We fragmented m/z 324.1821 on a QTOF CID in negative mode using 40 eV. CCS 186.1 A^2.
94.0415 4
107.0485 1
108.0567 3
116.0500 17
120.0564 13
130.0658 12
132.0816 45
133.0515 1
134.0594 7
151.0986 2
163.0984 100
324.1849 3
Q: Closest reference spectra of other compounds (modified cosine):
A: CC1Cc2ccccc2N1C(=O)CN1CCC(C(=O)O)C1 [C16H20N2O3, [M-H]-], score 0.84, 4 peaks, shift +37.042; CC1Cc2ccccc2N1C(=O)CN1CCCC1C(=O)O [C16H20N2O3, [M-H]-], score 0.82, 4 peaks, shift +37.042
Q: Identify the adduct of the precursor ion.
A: [M-H]-
Q: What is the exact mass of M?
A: 325.1903
Q: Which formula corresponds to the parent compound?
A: C18H23N5O
Q: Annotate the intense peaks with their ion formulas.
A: 163.0984 C8H11N4-, 132.0816 C9H10N-, 116.0500 C8H6N-
Q: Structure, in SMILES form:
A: CC1Cc2ccccc2N1C(=O)CN1CCC(c2nnc[nH]2)CC1
